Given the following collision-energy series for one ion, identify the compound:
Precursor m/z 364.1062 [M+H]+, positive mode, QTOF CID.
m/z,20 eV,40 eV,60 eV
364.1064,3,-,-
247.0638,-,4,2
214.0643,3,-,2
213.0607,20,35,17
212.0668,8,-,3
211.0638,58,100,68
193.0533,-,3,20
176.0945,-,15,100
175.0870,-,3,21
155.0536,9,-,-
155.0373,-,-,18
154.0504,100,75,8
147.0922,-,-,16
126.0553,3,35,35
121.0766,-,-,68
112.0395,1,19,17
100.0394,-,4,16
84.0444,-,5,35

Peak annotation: 211.0638 C10H12ClN2O+; 193.0533 C10H10ClN2+; 175.0870 C10H11N2O+; 155.0373 C7H8ClN2+; 154.0504 C7H8NO3+; 147.0922 C9H11N2+; 126.0553 C6H8NO2+; 112.0395 C5H6NO2+
What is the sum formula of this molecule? C17H18ClN3O4
What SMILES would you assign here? O=C(CCN1C(=O)CCC1=O)Nc1cc(N2CCCC2=O)ccc1Cl
